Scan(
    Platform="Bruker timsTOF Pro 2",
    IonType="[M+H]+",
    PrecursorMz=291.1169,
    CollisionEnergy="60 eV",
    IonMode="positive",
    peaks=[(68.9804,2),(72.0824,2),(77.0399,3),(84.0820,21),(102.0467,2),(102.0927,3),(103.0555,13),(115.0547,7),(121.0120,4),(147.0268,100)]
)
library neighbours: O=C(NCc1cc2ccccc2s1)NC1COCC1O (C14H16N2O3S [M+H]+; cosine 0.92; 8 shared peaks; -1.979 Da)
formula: C15H18N2O2S
groups: alcohol; urea; benzene ring; thiophene
name: 1-[(1-benzothiophen-2-yl)methyl]-3-[1-(2-hydroxyethyl)cyclopropyl]urea
smiles: c1cccc2sc(CNC(=O)NC3(CCO)CC3)cc12
